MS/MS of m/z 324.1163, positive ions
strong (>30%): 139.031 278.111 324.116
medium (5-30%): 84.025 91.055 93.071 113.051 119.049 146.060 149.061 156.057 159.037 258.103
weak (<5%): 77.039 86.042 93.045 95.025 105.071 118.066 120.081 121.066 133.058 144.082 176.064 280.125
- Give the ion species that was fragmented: [M+H]+
- Formulas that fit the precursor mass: C15H15F2N3O3 (+2.7 ppm), C7H20ClF2N7OS (-5.1 ppm), C14H17N3O6 (-8.4 ppm), C13H15ClFN7 (+8.9 ppm), C14H23ClFNO2S (-9.8 ppm); 55 CHNOPSFCl formulas within 10 ppm
- Identify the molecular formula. C15H15F2N3O3
- Parent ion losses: CH2O2 (formic acid (or H2O + CO)) to 278.111
- Which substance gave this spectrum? 2-{[1-(2,2-difluoroethyl)-1H-pyrazol-5-yl]formamido}-2-(3-methylphenyl)acetic acid
- Connectivity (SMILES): Cc1cccc(C(NC(=O)c2ccnn2CC(F)F)C(=O)O)c1
- Instrument: Bruker timsTOF Pro 2
- CE: stepped 20/40/60 eV
- CCS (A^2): 177.4
